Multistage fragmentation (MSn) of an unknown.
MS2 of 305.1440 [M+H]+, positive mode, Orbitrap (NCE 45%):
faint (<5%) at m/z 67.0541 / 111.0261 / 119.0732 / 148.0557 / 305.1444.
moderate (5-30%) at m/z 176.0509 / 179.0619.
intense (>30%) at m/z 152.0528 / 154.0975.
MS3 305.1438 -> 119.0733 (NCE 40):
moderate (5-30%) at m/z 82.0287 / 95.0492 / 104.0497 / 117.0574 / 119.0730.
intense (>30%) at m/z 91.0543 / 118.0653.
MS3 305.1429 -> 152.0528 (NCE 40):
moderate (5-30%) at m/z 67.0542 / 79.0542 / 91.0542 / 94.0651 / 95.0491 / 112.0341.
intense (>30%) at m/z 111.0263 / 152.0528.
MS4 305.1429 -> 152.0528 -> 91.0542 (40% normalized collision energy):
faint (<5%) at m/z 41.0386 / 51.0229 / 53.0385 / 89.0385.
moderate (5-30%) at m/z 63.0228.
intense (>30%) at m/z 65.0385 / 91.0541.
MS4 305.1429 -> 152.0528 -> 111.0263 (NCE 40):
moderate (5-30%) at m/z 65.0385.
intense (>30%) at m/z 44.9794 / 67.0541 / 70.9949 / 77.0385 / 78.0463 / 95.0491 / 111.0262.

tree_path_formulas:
C15H21N4OS+ -(C7H11N3O)-> C8H10NS+ -(CH3NS)-> C7H7+
C15H21N4OS+ -(C7H11N3O)-> C8H10NS+ -(C2H3N)-> C6H7S+
Best-fit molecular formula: C15H20N4OS. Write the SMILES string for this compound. COc1nc(C)cc(N(C)Cc2nc3c(s2)CCCC3)n1.
